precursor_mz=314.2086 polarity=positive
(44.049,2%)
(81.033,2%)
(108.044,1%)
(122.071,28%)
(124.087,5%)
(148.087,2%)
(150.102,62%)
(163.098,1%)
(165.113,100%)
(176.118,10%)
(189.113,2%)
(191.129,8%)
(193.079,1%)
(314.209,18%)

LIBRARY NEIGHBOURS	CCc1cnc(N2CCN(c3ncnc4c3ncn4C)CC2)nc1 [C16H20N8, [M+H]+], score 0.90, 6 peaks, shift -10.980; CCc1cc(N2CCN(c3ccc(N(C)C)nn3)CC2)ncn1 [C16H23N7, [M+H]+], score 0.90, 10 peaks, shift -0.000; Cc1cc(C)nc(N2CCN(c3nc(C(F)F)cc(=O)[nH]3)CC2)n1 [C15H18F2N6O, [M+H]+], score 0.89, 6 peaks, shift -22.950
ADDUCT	[M+H]+
FORMULA	C16H23N7
SMILES	CCc1cnc(N2CCN(c3ccc(N(C)C)nn3)CC2)nc1
NAME	6-[4-(5-Ethylpyrimidin-2-yl)piperazin-1-yl]-N,N-dimethylpyridazin-3-amine
INSTRUMENT	Orbitrap ID-X
COLLISION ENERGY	45% (normalized)
